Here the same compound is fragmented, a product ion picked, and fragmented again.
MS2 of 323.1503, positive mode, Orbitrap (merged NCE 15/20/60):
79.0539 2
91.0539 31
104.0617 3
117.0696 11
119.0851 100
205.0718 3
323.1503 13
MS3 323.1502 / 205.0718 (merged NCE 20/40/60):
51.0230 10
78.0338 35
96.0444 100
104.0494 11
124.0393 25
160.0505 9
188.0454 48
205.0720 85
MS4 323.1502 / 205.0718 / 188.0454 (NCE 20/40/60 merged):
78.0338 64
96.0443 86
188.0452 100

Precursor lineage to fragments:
C18H19N4O2+, minus C9H10 gives C9H9N4O2+, minus H3N gives C9H6N3O2+
Adduct	[M+H]+
Formula	C18H18N4O2
Smiles	CCc1ccc(CNC(=O)Cc2nnc(-c3ccccn3)o2)cc1
Name	N-[(4-ETHYLPHENYL)METHYL]-2-[5-(PYRIDIN-2-YL)-1,3,4-OXADIAZOL-2-YL]ACETAMIDE
